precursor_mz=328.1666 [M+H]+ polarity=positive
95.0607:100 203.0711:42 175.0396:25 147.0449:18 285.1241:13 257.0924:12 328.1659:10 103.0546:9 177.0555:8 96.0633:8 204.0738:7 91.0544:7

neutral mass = 327.1583
candidate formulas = C18H21N3O3 (+3.2 ppm), C9H26N7O2PS (-4.0 ppm), C23H21NO (-9.1 ppm); 35 CHNOPSFCl formulas within 10 ppm
formula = C18H21N3O3
fragments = 203.0711 C12H11O3+, 175.0396 C10H7O3+, 147.0449 C9H7O2+, 103.0546 C8H7+, 95.0607 C5H7N2+
smiles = CCOc1cccc2c1OCC(C(=O)N(C)Cc1cnn(C)c1)=C2
name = 8-ethoxy-N-methyl-N-[(1-methyl-1H-pyrazol-4-yl)methyl]-2H-chromene-3-carboxamide
instrument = Bruker timsTOF Pro 2
collision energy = 20/40/60 eV combined
ccs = 187.7
